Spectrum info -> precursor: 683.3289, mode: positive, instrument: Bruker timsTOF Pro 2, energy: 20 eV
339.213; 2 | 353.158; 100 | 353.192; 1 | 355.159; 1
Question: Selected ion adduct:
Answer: [2M+Na]+
Question: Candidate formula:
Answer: C17H22N4O3
